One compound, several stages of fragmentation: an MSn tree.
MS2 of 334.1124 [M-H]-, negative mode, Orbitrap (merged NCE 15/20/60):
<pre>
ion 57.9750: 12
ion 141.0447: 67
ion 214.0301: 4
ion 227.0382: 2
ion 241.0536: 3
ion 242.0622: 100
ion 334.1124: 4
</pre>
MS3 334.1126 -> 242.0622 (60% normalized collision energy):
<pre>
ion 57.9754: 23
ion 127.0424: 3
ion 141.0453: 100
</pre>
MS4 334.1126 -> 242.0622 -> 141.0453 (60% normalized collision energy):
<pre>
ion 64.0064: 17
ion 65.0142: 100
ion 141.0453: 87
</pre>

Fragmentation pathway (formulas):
C18H16N5S- -(C6H6N)-> C12H10N4S-
Q: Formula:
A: C18H17N5S
Q: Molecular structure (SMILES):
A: CCn1c(SCc2cccnc2)nnc1-c1c[nH]c2ccccc12
